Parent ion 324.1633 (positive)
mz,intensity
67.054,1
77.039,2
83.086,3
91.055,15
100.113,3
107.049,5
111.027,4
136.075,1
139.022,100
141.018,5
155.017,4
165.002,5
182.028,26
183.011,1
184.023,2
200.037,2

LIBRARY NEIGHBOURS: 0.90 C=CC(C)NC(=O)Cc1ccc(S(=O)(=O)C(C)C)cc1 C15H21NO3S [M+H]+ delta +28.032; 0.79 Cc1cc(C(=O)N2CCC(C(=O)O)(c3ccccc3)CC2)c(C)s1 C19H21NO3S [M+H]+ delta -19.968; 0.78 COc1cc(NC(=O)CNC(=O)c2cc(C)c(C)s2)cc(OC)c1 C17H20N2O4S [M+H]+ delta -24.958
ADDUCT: [M+H]+
FORMULA: C17H25NO3S
SMILES: CC(C)S(=O)(=O)c1ccc(CC(=O)NCC2(C)CCC2)cc1
INSTRUMENT: Bruker timsTOF Pro 2
COLLISION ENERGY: 40 eV
CCS: 185.4
